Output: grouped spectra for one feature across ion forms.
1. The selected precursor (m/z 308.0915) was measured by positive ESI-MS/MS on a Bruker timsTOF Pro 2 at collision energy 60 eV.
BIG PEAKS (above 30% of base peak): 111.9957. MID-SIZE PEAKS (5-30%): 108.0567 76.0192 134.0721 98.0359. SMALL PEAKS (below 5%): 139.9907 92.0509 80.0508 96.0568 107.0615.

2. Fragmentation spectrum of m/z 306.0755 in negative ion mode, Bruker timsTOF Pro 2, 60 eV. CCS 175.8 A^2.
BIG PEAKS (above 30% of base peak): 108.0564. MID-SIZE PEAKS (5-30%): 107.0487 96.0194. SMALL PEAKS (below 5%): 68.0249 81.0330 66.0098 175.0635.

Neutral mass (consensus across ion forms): 307.0842 from 308.0915 as [M+H]+; 307.0828 from 306.0755 as [M-H]-
1. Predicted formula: C13H14ClN5O2
2. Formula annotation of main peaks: from the [M-H]- precursor, 108.0564 C5H6N3-; 96.0194 C3H2N3O-; 81.0330 C5H5O-; 68.0249 C2H2N3-
3. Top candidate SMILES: O=C(NCC1CCC(c2ncn[nH]2)O1)c1ncccc1Cl
